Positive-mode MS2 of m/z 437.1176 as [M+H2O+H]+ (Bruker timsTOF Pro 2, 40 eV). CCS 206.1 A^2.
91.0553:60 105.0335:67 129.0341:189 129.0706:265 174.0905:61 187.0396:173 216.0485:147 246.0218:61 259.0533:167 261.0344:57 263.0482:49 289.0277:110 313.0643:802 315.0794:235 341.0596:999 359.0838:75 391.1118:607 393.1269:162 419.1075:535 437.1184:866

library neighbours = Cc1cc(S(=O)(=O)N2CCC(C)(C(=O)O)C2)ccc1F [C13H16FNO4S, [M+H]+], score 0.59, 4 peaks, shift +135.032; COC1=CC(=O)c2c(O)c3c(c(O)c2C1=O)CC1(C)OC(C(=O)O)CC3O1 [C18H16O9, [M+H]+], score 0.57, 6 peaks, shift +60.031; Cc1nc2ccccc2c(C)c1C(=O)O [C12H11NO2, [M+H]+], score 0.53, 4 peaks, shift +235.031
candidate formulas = C23H18N2O4S (+2.5 ppm), C15H22F4N2O3S2 (-2.5 ppm), C12H19Cl2F3N8O (-3.2 ppm), C12H19F4N6O2PS (+8.0 ppm); 258 CHNOPSFCl formulas within 10 ppm
formula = C23H18N2O4S
precursor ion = C23H21N2O5S+
neutral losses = H2O (water) to 419.1075, CH2O2 (formic acid (or H2O + CO)) to 391.1118
rdbe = 16
smiles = COC(=O)c1ccc(C=c2sc3nc(=O)c(Cc4ccccc4)c(C)n3c2=O)cc1
